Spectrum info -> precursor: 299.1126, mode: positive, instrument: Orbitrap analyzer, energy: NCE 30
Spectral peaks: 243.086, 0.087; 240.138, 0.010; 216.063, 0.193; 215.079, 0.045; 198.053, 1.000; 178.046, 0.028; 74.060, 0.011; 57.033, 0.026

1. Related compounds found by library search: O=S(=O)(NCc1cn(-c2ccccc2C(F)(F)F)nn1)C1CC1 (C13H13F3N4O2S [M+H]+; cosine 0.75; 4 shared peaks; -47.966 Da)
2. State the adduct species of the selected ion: [M+H]+
3. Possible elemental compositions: C14H18O7 (+0.2 ppm), C13H16F2N4S (-3.5 ppm), C11H19FO8 (-3.6 ppm), C7H15F5N4O3 (-3.7 ppm), C13H13F3N4O (+4.0 ppm); 21 CHNOPSFCl formulas within 5 ppm
4. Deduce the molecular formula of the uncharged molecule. C13H13F3N4O
5. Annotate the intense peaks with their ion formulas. 243.086 C10H10F3N4+
6. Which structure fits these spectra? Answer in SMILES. CCC(=O)NCc1cn(-c2cccc(C(F)(F)F)c2)nn1
